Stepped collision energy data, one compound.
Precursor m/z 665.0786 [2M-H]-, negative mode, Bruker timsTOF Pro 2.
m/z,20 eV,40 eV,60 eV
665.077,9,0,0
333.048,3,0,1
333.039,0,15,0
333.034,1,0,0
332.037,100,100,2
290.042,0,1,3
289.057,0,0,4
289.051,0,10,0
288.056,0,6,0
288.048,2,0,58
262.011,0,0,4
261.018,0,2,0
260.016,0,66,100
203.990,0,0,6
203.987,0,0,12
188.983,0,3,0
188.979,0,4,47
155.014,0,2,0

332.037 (C13H15ClNO5S-) rules the low-energy spectrum, and 260.016 (C10H11ClNO3S-) rules the high-energy one.
1. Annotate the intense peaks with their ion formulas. 332.037 C13H15ClNO5S-; 260.016 C10H11ClNO3S-
2. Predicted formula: C13H16ClNO5S
3. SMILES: Cc1c(Cl)cc(S(=O)(=O)N2CCC(O)C2C)cc1C(=O)O
